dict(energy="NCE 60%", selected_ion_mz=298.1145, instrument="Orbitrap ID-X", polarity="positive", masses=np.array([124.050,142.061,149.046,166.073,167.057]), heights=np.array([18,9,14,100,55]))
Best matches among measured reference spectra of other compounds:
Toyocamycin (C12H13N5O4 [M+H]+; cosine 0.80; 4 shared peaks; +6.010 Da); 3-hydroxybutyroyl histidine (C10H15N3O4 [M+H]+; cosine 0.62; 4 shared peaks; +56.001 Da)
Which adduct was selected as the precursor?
[M]+
So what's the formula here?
C11H16N5O5+
Top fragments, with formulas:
166.073 C6H8N5O+; 149.046 C6H5N4O+
Which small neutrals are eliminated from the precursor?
C5H8O4 (an anhydropentose) to 166.073
Which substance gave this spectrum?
2-amino-9-[(2R,3R,4S,5R)-3,4-dihydroxy-5-(hydroxymethyl)oxolan-2-yl]-7-methyl-6-oxo-1H-purin-7-ium-1-ide
Proposed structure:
Cn1c[n+](C2OC(CO)C(O)C2O)c2[nH]c(N)nc(=O)c21
